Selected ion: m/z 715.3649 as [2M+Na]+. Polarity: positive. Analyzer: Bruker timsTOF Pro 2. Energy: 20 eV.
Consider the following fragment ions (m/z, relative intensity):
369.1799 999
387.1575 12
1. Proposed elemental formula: C19H26N2O4
